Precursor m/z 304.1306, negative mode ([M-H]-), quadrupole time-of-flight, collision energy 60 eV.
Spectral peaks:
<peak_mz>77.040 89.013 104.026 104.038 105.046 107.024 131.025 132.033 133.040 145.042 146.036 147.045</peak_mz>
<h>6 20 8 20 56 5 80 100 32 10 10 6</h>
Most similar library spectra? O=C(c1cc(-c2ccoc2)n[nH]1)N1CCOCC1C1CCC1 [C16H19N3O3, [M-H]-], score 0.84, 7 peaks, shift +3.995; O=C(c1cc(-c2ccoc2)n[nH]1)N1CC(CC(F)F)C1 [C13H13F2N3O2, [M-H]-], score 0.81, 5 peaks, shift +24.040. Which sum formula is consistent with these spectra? C15H19N3O4. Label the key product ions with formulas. 133.040 C7H5N2O-, 132.033 C7H4N2O-, 131.025 C7H3N2O-, 105.046 C6H5N2-, 104.038 C6H4N2-. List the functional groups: amide; alcohol; morpholine; furan; pyrazole. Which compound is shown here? {4-[3-(furan-3-yl)-1H-pyrazole-5-carbonyl]-6,6-dimethylmorpholin-2-yl}methanol. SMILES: CC1(C)CN(C(=O)c2cc(-c3ccoc3)n[nH]2)CC(CO)O1.
